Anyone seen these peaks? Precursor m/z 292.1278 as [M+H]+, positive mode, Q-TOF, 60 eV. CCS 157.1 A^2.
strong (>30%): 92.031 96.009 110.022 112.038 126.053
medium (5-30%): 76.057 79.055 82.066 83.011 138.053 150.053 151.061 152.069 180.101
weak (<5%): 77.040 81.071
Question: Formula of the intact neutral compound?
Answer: C12H16F3N3O2
Question: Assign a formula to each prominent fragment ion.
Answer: 180.101 C8H13F3N+; 126.053 C4H7F3N+; 112.038 C3H5F3N+; 110.022 C3H3F3N+; 96.009 C4H2NO2+; 92.031 C3H4F2N+; 83.011 C2H2F3+; 82.066 C5H8N+
Question: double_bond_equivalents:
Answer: 5
Question: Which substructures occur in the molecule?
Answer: amide, tertiary amine, piperidine, trifluoromethyl
Question: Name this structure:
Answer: N-{[1-(2,2,2-trifluoroethyl)piperidin-4-yl]methyl}-1,2-oxazole-3-carboxamide
Question: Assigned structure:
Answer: C(=O)(NCC1CCN(CC(F)(F)F)CC1)c1ccon1
